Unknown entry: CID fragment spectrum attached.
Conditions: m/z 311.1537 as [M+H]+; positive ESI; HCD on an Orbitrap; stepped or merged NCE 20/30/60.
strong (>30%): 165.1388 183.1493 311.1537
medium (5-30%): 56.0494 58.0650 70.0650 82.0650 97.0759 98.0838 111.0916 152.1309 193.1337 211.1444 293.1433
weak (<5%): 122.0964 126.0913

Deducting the [M+H]+ adduct from the precursor gives 311.1537 - 1.0073 = 310.1464 Da.
Against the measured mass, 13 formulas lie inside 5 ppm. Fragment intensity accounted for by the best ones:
C14H22N4O2S +0.2 ppm, 100%
C12H24FN2O4P +2.1 ppm, 96%
C11H23FN4O3S -3.4 ppm, 90%
C11H20F2N4O4 +3.7 ppm, 90%
Formula C14H22N4O2S matches the most product ion signal (+0.2 ppm, 6 rings plus double bonds).
How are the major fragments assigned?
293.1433 C14H21N4OS+, loss of water (H2O)
211.1444 C11H19N2O2+, loss of C3H4N2S
193.1337 C11H17N2O+, loss of C3H6N2OS
183.1493 C10H19N2O+, loss of C4H4N2OS
165.1388 C10H17N2+, loss of C4H6N2O2S
98.0838 C5H10N2+, loss of C9H13N2O2S
97.0759 C5H9N2+, loss of C9H14N2O2S
70.0650 C4H8N+, loss of C10H15N3O2S
58.0650 C3H8N+, loss of C11H15N3O2S
Matched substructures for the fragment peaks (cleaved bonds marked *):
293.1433 *C(CN1CCN(CC(=O)Nc2nccs2)CC1)C1CC1
211.1444 *C(=O)CN1CCN(CC(O)C2CC2)CC1
193.1337 *C(=O)CN1CCN(CC(*)C2CC2)CC1
183.1493 *CN1CCN(CC(O)C2CC2)CC1
Result: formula C14H22N4O2S, SMILES O=C(CN1CCN(CC(O)C2CC2)CC1)Nc1nccs1
